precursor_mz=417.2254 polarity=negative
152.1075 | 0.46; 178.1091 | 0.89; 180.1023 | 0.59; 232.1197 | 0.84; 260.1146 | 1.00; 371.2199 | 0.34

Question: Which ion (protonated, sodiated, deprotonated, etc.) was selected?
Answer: [M+HCOO]-
Question: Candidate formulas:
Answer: C19H28N6O2 (-0.5 ppm), C13H34Cl2N8 (-3.1 ppm), C16H29FN6O3 (-3.5 ppm), C17H33N4O3P (-4.9 ppm), C12H33FN8S2 (+4.9 ppm); 21 CHNOPSFCl formulas within 5 ppm
Question: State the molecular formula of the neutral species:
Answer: C19H28N6O2
Question: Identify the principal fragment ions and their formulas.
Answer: 371.2199 C19H27N6O2-; 260.1146 C12H14N5O2-; 232.1197 C11H14N5O-; 180.1023 C10H14NO2-; 152.1075 C9H14NO-
Question: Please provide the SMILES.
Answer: O=C(Nc1cnc(N2CCNCC2)nc1)C1CC(=O)N(C2CCCCC2)C1
Question: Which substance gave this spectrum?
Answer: 1-cyclohexyl-5-oxo-N-[2-(piperazin-1-yl)pyrimidin-5-yl]pyrrolidine-3-carboxamide
Question: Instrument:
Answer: Orbitrap ID-X
Question: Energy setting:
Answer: 60% (normalized)
